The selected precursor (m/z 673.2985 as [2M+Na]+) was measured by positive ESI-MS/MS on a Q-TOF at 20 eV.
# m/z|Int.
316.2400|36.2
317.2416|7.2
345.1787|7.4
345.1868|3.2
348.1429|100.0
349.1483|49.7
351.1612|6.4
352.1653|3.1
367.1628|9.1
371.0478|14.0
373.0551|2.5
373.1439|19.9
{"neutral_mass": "325.1539", "formula": "C17H19N5O2", "rdbe": "11"}
